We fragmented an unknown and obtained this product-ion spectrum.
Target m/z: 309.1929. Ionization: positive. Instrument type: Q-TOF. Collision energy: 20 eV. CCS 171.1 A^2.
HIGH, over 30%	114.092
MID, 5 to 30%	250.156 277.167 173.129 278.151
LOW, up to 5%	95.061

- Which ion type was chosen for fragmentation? [M+H]+
- Molecular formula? C15H24N4O3
- Can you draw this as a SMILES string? CNC(=O)C1(COC)CCCN1C(=O)CCc1cnn(C)c1
